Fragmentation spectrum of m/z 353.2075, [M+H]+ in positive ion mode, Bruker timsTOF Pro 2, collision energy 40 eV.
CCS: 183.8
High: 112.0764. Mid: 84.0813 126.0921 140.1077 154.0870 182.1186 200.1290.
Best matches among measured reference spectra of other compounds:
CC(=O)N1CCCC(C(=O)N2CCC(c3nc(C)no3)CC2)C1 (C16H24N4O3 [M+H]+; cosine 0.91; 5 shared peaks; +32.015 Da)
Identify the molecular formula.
C18H28N2O5
Formula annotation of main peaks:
200.1290 C10H18NO3+, 154.0870 C8H12NO2+, 126.0921 C7H12NO+, 112.0764 C6H10NO+, 84.0813 C5H10N+
Diagnostic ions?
84.0813 = tetrahydropyridinium (piperidine type)
Calc. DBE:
6
Connectivity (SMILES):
N1(C(C)=O)CCCC(C(=O)N2C(C)CCC3OC(C(=O)OC)CC32)C1
